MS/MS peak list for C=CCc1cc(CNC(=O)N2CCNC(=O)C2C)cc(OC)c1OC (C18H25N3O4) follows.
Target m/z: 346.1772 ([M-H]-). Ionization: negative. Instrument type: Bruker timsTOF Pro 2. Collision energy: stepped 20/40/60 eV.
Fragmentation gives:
peakList <- data.frame(mz_values = c(84.046, 113.072, 188.073, 202.050, 346.180),
  intensity_values = c(12, 100, 13, 11, 18),
  ann = c("C4H6NO-", "C5H9N2O-", "C11H10NO2-", NA, "C18H24N3O4-"))
Collision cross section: 191.4
